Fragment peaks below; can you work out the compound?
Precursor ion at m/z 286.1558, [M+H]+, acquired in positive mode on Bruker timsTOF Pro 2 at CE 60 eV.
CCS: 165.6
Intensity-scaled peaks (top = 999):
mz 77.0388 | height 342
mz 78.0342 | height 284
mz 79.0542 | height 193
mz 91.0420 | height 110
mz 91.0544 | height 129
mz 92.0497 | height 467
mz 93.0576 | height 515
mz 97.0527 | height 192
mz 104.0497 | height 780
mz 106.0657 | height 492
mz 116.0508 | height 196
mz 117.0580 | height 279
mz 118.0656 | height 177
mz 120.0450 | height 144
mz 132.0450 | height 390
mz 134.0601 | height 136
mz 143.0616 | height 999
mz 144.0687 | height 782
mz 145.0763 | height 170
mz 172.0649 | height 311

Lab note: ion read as [M+H]+, so M = 286.1558 - 1.0073 = 285.1485 Da.
10 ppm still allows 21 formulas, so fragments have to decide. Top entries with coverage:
C13H20FN3O3 -1.2 ppm, 81%
C16H19N3O2 +2.8 ppm, 97%
C14H24NO3P -3.0 ppm, 78%
C9H16FN9O +8.2 ppm, 96%
Fragment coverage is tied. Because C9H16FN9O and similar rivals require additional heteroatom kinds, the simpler C16H19N3O2 is chosen (+2.8 ppm; RDBE 9).
Key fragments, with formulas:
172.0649 C10H8N2O+, loss of C6H12NO
144.0687 C9H8N2+, loss of C7H12NO2
143.0616 C9H7N2+, loss of C7H13NO2
132.0450 C8H6NO+, loss of C8H14N2O
106.0657 C7H8N+, loss of C9H12N2O2
104.0497 C7H6N+, loss of C9H14N2O2
93.0576 C6H7N+, loss of C10H13N2O2
92.0497 C6H6N+, loss of C10H14N2O2
77.0388 C6H5+, loss of C10H15N3O2; phenyl
Correct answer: o1nc(CNc2cccc(C(=O)N3CCCC3)c2)cc1C with formula C16H19N3O2
